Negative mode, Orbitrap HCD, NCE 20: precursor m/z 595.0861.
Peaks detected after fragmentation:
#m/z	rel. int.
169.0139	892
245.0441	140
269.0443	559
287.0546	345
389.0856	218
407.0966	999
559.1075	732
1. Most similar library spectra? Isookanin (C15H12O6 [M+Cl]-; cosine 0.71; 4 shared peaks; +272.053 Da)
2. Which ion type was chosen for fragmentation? [M+Cl]-
3. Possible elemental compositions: C26H24O14 (+0.2 ppm), C21H26F5N2O6PS (-0.4 ppm), C17H32ClF2N2O10PS (-0.9 ppm), C24H28ClF6O2PS (+4.8 ppm); 407 CHNOPSFCl formulas within 5 ppm
4. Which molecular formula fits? C26H24O14
5. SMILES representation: O=C(OC1C(c2c(O)cc(O)c(C(=O)c3ccc(O)cc3)c2O)OC(CO)C(O)C1O)c1cc(O)c(O)c(O)c1
